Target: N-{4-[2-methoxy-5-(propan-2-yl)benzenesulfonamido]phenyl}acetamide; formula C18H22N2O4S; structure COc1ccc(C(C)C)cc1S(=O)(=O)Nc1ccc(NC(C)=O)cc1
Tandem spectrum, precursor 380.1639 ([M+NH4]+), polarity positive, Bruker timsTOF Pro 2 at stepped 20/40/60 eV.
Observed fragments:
short (≤ 5 %) at m/z 109.052 80.050.
medium (5–30 %) at m/z 107.060 363.138.
tall (> 30 %) at m/z 150.079 108.068.
Ion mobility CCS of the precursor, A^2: 194.9
